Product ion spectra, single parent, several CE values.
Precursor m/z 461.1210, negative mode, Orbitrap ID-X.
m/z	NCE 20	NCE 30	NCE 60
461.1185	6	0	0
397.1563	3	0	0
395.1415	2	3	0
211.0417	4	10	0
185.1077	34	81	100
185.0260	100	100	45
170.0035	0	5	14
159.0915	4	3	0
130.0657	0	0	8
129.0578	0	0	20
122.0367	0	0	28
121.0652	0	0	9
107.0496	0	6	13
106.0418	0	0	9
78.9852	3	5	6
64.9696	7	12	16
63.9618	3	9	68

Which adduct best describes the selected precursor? [M-H]-
Product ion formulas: 185.1077 C12H13N2-; 170.0035 C7H6O3S-; 129.0578 C9H7N-; 107.0496 C7H7O-; 64.9696 HO2S-; 63.9618 O2S-
Top-ranked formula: C22H26N2O5S2
Q: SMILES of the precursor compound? COc1ccc(S(=O)(=O)C2CS(=O)(=O)CC2NCCc2c[nH]c3ccccc23)cc1C
